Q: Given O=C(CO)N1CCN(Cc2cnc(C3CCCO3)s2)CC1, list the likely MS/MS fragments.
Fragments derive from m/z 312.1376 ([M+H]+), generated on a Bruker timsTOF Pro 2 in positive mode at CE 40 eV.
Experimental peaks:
98.0066 999 C4H4NS+
168.0483 900 C8H10NOS+
126.0013 780 C5H4NOS+
135.0683 775
140.0170 650 C6H6NOS+
94.0295 388 C5H4NO+
157.0976 356 C7H13N2O2+
112.0219 334 C5H6NS+
138.0375 222 C7H8NS+
134.0608 215
156.0482 202 C7H10NOS+
123.0268 174 C7H7S+
Collision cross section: 179.7
